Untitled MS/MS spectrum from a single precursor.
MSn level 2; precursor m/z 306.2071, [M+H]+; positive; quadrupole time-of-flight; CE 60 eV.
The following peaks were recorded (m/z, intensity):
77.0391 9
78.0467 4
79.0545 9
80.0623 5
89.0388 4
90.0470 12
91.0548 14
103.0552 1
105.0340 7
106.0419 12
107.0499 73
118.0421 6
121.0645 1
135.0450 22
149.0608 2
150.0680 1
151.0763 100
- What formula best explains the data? C18H27NO3
- Known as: N-cycloheptyl-3-(3,4-dimethoxyphenyl)propanamide
- Which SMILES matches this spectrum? COc1ccc(CCC(=O)NC2CCCCCC2)cc1OC
